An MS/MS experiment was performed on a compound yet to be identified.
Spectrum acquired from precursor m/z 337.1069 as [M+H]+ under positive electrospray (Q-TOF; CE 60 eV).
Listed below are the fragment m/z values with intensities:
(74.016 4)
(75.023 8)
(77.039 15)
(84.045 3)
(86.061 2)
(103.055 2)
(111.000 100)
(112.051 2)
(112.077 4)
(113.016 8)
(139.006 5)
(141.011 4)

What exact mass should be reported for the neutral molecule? 336.0989. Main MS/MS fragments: 141.011 C7H6ClO+; 113.016 C6H6Cl+; 111.000 C6H4Cl+; 77.039 C6H5+; 75.023 C6H3+. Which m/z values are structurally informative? 77.039 = phenyl. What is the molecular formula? C15H17ClN4O3. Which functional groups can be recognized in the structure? amide; benzene ring; morpholine; aryl chloride. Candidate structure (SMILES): O=C(COc1ccc(Cl)cc1)N1CCOC(Cn2ccnn2)C1.
